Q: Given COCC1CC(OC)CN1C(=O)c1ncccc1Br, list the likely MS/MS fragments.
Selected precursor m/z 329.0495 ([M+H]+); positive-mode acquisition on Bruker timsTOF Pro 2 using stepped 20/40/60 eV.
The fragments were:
DOMINANT (above 30% of base peak): 155.945 [C5H3BrN+],297.024 [C12H14BrN2O2+]
INTERMEDIATE (5-30%): 173.956,183.940 [C6H3BrNO+],264.998 [C11H10BrN2O+],329.050 [C13H18BrN2O3+]
MINOR (below 5%): 76.019 [C5H2N+],169.961,238.982 [C9H8BrN2O+],256.993 [C9H10BrN2O2+]
Ion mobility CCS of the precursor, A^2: 157.8
